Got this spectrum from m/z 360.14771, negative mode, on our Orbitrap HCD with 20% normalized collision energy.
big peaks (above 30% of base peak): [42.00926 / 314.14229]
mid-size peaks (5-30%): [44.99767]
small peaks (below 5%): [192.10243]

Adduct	[M+HCOO]-
Fragments	314.14229 C16H17FN5O-
Formula	C16H18FN5O
Smiles	CCCCn1nnnc1NCc1ccc(-c2ccc(F)cc2)o1
